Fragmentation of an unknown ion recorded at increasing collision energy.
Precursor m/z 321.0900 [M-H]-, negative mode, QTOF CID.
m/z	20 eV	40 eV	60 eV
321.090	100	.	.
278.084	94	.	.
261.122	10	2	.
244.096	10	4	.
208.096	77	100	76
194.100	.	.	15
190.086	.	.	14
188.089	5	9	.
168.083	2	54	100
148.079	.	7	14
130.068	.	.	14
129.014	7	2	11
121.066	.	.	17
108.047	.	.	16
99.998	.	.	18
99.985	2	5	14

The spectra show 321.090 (C13H16F3N2O2S-) as the strongest signal at low energy, with 168.083 (C9H11FNO-) taking its place at high energy.
- What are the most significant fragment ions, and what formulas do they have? 208.096 C9H13F3NO-; 190.086 C9H11F3N-; 168.083 C9H11FNO-; 121.066 C8H9O-; 99.985 C3H2NOS-
- Anyone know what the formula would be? C13H17F3N2O2S
- Structure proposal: O=C(CC1CCC(C(F)(F)F)CC1)NCc1csc(=O)[nH]1
